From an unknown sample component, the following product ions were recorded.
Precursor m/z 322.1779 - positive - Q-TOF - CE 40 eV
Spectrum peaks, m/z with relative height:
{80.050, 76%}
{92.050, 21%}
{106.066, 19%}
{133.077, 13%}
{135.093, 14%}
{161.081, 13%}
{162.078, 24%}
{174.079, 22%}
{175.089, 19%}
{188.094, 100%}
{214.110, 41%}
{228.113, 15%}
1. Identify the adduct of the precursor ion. [M+H]+
2. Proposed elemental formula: C17H19N7
3. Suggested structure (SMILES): c1cnn(-c2cncc(N3CCN(Cc4ccncc4)CC3)n2)c1
4. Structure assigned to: 2-(1H-pyrazol-1-yl)-6-{4-[(pyridin-4-yl)methyl]piperazin-1-yl}pyrazine
